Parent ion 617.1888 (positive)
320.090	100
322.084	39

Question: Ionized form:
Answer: [2M+Na]+
Question: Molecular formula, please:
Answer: C12H16ClN5O2
Question: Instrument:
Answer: Bruker timsTOF Pro 2
Question: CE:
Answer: 20 eV
Question: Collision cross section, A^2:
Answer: 224.1
